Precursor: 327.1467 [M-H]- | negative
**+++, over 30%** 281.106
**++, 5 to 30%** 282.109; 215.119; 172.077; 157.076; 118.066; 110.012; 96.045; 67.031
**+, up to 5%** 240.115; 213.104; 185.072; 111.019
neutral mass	328.1535
candidate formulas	C17H20N4O3 (+1.3 ppm), C9H24N6O5S (+3.3 ppm), C17H20F4N2 (-7.0 ppm), C13H16N10O (+9.5 ppm), C15H30Cl2O3 (-9.8 ppm); 44 CHNOPSFCl formulas within 10 ppm
formula	C17H20N4O3
smiles	O=C(O)C1CCC(C(=O)NCc2ccc(Cn3cccn3)cc2)N1
instrument	Bruker timsTOF Pro 2
collision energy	40 eV
ccs	181.4
